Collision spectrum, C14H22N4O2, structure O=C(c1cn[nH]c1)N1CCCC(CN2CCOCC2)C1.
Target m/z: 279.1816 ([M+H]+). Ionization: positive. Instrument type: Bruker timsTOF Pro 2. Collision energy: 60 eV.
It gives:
70.066 2 = C4H8N+ / 95.025 100 = C4H3N2O+ / 98.097 9 = C6H12N+ / 100.076 10 = C5H10NO+
